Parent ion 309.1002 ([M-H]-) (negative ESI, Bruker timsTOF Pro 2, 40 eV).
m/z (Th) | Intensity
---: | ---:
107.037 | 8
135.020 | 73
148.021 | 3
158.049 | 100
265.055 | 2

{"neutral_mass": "310.1066", "formula": "C16H14N4O3", "smiles": "COc1ccc(-n2ccc(C(=O)Nc3cnccc3O)n2)cc1"}
